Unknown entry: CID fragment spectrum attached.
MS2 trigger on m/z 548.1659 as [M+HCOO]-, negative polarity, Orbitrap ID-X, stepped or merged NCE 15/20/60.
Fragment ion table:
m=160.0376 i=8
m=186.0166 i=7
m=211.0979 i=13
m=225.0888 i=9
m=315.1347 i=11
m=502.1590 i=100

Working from [M+HCOO]-: M = 548.1659 - 44.9982 = 503.1677 Da.
Taking C26H20F3N7O from the 177 candidates at 5 ppm (-0.9 ppm error, RDBE 19).
Top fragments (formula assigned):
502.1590 C26H19F3N7O-, loss of formic acid from the adduct (CH2O2)
225.0888 C11H9N6-, loss of C16H12F3NO3
Q: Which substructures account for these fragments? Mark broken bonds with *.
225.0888 *Nc1nc(-c2cccnc2)nc2nn(C)cc12
So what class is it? Benzenoids > Benzene and substituted derivatives > Anilides
Verdict: NVP-BHG712 isomer, formula C26H20F3N7O, SMILES Cc1ccc(C(=O)Nc2cccc(C(F)(F)F)c2)cc1Nc1nc(-c2cccnc2)nc2nn(C)cc12.
